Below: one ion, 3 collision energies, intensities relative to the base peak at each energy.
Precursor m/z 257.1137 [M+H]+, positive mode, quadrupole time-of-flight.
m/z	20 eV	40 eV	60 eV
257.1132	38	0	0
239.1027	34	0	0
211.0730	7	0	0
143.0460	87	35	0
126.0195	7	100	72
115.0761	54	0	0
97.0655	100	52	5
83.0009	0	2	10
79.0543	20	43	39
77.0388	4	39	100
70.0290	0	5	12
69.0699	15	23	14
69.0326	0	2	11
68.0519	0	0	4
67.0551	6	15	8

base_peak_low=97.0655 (C6H9O+); base_peak_high=77.0388 (C6H5+)
{"fragments": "239.1027 C11H15N2O4+, 143.0460 C5H7N2O3+, 126.0195 C5H4NO3+, 115.0761 C6H11O2+, 97.0655 C6H9O+, 79.0543 C6H7+, 77.0388 C6H5+, 70.0290 C3H4NO+", "formula": "C11H16N2O5", "smiles": "COc1cc(C(=O)NC2(CCO)CCOC2)on1", "name": "N-[3-(2-hydroxyethyl)oxolan-3-yl]-3-methoxy-1,2-oxazole-5-carboxamide"}
